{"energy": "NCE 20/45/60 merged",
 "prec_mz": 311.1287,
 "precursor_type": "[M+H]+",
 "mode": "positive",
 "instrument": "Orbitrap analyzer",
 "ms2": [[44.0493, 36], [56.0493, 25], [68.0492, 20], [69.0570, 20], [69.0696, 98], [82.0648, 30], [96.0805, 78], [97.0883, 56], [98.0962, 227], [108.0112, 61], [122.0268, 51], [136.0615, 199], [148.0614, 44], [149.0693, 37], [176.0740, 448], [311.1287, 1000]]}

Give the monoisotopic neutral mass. 310.1212
Best-fit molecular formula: C12H18N6O2S
Ion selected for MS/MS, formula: C12H19N6O2S+
Interpreted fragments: 176.0740 C7H14NO2S+, 136.0615 C5H6N5+, 98.0962 C6H12N+
Enter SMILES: CS(=O)(=O)N1CCC(CNc2ncnc3[nH]ncc23)CC1
